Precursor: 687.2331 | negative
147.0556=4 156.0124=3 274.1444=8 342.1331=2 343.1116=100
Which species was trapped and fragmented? [2M-H]-
Elemental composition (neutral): C18H20N2O3S
Annotation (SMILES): NS(=O)(=O)c1cccc(C(=O)NCC2CCCc3ccccc32)c1
Instrument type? Bruker timsTOF Pro 2
Which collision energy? stepped 20/40/60 eV
CCS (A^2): 290.2
